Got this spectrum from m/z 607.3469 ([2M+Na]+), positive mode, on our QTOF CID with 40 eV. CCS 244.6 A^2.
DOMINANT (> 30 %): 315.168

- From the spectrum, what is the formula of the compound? C16H24N2O3
- Formula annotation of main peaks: 315.168 C16H24N2NaO3+
